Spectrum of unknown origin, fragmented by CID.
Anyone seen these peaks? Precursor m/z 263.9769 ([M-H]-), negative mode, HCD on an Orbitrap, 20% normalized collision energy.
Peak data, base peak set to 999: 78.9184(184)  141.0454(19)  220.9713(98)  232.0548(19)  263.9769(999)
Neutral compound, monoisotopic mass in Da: 264.9851
What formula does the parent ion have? C10H7BrN3O-
MS2 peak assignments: 220.9713 C9H6BrN2-, 78.9184 Br-
Which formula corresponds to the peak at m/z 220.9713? C9H6BrN2-
What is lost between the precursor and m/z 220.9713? CHNO
Diagnostic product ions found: 78.9184 = bromide
Composition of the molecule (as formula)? C10H8BrN3O
Degrees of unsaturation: 8
How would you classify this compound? Organoheterocyclic compounds > Diazines > Pyrimidines and pyrimidine derivatives
What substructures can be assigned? aniline nitrogen; benzene ring; pyrimidine; aryl bromide
Inferred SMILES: Nc1nc(=O)c(Br)c(-c2ccccc2)[nH]1
